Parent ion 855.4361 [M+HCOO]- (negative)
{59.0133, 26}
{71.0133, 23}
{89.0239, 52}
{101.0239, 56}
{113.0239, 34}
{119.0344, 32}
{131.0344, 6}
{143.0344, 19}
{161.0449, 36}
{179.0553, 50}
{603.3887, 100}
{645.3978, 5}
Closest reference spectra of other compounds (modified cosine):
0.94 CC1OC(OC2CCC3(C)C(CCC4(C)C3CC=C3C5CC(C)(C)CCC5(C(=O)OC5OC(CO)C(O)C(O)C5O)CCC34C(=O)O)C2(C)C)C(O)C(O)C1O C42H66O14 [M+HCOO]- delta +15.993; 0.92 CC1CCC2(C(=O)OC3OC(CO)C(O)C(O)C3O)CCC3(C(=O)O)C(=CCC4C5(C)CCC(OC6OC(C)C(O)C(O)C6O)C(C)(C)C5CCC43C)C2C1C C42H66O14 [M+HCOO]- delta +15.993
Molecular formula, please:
C42H66O15
Precursor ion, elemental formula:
C43H67O17-
Classification:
Lipids and lipid-like molecules > Prenol lipids > Terpene glycosides
What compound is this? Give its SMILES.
CC1CCC2(C(=O)OC3OC(CO)C(O)C(O)C3O)CCC3(C(=O)O)C(=CCC4C5(C)CCC(OC6OC(CO)C(O)C(O)C6O)C(C)(C)C5CCC43C)C2C1C
Most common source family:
Rubiaceae
Instrument:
Orbitrap ID-X
Collision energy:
NCE 20
